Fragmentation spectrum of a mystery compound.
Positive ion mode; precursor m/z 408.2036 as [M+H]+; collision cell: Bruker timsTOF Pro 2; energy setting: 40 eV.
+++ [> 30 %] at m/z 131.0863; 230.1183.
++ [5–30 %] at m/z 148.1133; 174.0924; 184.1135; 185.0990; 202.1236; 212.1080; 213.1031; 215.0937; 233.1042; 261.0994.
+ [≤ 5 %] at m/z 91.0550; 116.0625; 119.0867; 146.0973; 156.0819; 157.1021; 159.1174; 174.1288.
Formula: C22H25N5O3
Smiles: Cc1cccc2c1CN(C(=O)CCC(=O)Nc1ccc3c(n1)n(C)c(=O)n3C)CC2
